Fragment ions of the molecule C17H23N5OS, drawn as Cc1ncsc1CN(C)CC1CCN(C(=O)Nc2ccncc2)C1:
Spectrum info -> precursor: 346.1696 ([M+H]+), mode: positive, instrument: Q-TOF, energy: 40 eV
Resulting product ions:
84.081   0.05
112.022   0.80
115.124   0.08
121.041   1.00
125.108   0.12
226.138   0.06
